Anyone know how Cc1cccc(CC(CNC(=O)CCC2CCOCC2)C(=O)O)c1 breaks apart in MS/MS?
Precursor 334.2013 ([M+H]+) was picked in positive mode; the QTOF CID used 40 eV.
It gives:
(91.055, 154) [C7H7+] (95.086, 197) [C7H11+] (119.086, 106) [C9H11+] (131.086, 709) [C10H11+] (147.081, 564) [C10H11O+] (159.081, 999) [C11H11O+]
Ion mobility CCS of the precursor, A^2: 180.3
